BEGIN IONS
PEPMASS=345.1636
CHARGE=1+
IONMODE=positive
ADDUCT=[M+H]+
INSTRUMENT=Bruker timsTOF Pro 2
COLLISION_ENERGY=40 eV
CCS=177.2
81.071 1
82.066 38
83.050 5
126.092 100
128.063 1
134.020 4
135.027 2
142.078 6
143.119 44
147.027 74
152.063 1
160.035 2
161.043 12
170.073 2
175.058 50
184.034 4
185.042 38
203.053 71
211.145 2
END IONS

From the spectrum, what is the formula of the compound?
C19H24N2O2S
Proposed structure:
NC(=O)CC1CCN(C(=O)CCCc2csc3ccccc23)CC1
